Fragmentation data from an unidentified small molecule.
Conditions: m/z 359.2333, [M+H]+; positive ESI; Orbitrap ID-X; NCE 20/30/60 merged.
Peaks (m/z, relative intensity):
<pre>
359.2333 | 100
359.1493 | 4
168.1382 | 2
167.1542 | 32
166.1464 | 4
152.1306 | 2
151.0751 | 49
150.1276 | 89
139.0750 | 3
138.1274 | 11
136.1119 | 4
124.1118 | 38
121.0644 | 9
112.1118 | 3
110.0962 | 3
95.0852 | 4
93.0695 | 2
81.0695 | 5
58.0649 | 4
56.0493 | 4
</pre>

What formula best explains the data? C21H30N2O3. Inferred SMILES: N1(C(=O)CCc2ccc(OC)cc2OC)CC(N2CC3CCCC3C2)C1.
